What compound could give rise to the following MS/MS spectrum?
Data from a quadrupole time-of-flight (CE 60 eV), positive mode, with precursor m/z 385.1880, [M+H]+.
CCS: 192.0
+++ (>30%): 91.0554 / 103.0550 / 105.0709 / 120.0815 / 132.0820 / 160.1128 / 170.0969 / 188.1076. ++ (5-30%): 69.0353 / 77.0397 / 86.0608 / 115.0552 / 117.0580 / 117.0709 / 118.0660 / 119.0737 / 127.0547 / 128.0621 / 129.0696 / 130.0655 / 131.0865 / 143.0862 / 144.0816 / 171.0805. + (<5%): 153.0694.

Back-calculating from [M+H]+, 385.1880 - 1.0073 yields a neutral mass of 384.1807 Da.
Elemental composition C20H24N4O4 (+2.5 ppm, RDBE 11), picked from 82 formulas within 10 ppm.
Taking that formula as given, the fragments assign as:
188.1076 C12H14NO+, loss of C8H11N3O3
170.0969 C12H12N+, loss of C8H13N3O4
160.1128 C11H14N+, loss of C9H11N3O4
132.0820 C9H10N+, loss of C11H15N3O4
130.0655 C9H8N+, loss of C11H17N3O4
120.0815 C8H10N+, loss of C12H15N3O4
105.0709 C8H9+, loss of C12H16N4O4
103.0550 C8H7+, loss of C12H18N4O4
91.0554 C7H7+, loss of C13H18N4O4; benzyl/tropylium
The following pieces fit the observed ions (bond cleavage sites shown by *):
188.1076 *C(CN1CCCC1=O)c1ccccc1
120.0815 *CC(N*)c1ccccc1
105.0709 *CC(*)c1ccccc1
103.0550 *CC(*)c1ccccc1
Compound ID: 1-(2-methoxyethyl)-6-oxo-N-[2-(2-oxopyrrolidin-1-yl)-1-phenylethyl]-1,6-dihydropyridazine-3-carboxamide; molecular formula C20H24N4O4; SMILES COCCn1nc(C(=O)NC(CN2CCCC2=O)c2ccccc2)ccc1=O
